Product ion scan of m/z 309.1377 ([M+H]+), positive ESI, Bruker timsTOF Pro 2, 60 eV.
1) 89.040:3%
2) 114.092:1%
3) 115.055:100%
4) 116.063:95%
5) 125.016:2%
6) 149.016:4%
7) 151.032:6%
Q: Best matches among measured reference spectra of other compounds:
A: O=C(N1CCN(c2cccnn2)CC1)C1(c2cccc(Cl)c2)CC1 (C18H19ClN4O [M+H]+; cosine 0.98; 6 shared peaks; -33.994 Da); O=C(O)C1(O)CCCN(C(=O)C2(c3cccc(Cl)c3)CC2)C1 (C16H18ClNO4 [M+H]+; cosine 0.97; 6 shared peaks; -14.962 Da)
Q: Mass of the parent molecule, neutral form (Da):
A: 308.1292
Q: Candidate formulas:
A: C14H20N4O2S (-0.9 ppm), C12H22FN2O4P (+1.0 ppm), C16H21ClN2O2 (+4.1 ppm), C19H17FN2O (-6.7 ppm); 34 CHNOPSFCl formulas within 10 ppm
Q: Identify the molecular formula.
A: C16H21ClN2O2
Q: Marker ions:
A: 125.016 = chlorobenzyl
Q: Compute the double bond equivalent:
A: 7
Q: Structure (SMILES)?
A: N(CC1CN(C)CCO1)C(=O)C1(c2cccc(Cl)c2)CC1
